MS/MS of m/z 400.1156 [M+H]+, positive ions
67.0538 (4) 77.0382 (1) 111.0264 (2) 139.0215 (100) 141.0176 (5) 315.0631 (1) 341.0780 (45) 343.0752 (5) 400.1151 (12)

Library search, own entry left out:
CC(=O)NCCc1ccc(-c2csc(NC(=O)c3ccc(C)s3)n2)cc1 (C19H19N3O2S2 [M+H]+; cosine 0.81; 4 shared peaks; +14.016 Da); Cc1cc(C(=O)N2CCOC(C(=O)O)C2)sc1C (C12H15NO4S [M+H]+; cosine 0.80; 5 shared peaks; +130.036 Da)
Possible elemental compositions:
C20H21N3O2S2 (+2.0 ppm), C13H22ClF4NO6 (+2.9 ppm), C11H21N5O9S (+5.8 ppm); 167 CHNOPSFCl formulas within 10 ppm
Formula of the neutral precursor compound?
C20H21N3O2S2
Structure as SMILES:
CC(=O)NC(C)c1ccc(-c2csc(NC(=O)c3cc(C)c(C)s3)n2)cc1
Which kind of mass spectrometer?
Bruker timsTOF Pro 2
Which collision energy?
20/40/60 eV combined
Collision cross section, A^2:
209.1
